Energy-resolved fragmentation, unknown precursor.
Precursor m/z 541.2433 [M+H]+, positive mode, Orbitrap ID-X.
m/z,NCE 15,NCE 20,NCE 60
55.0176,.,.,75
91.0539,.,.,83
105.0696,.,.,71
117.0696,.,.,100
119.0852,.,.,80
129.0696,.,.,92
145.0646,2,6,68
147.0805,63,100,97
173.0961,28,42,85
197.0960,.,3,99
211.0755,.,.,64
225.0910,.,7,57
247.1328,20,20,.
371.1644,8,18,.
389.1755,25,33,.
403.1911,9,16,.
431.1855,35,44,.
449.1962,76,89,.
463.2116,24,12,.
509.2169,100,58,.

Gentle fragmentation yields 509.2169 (C29H33O8+) as the main ion, while stronger fragmentation makes 117.0696 (C9H9+) the main ion.
fragments: 509.2169 C29H33O8+, 463.2116 C28H31O6+, 449.1962 C27H29O6+, 431.1855 C27H27O5+, 403.1911 C26H27O4+, 389.1755 C25H25O4+, 247.1328 C15H19O3+, 225.0910 C15H13O2+
formula: C30H36O9
class: Triterpenoids
smiles: COC(=O)CC1C2(C)C3=C(C)C(c4ccoc4)CC3OC2C(OC(C)=O)C2C(C)(C(=O)OC)C=CC(=O)C21C
name: Nimbin
